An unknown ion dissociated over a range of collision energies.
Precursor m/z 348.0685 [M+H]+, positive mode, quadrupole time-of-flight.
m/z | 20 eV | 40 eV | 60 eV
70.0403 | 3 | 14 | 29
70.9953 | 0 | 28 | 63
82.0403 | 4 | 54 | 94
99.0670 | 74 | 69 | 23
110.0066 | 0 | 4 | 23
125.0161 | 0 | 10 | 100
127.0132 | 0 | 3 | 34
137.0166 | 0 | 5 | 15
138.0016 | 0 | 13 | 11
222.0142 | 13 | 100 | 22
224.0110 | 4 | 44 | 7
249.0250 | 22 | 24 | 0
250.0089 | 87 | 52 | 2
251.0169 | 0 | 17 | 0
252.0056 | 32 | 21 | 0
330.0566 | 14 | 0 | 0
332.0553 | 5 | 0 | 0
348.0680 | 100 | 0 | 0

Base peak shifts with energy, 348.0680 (C15H15ClN5OS+) first, then 125.0161 (C5H5N2S+) at the top of the ramp.
- Interpreted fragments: 330.0566 C15H13ClN5S+; 250.0089 C12H9ClNOS+; 249.0250 C12H10ClN2S+; 222.0142 C11H9ClNS+; 138.0016 C6H4NOS+; 137.0166 C6H5N2S+; 125.0161 C5H5N2S+; 110.0066 C5H4NS+
- what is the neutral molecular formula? C15H14ClN5OS
- Write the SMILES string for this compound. O=C(Cc1csc(Cc2cccc(Cl)c2)n1)NCc1nnc[nH]1
- Record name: 2-{2-[(3-chlorophenyl)methyl]-1,3-thiazol-4-yl}-N-[(4H-1,2,4-triazol-3-yl)methyl]acetamide
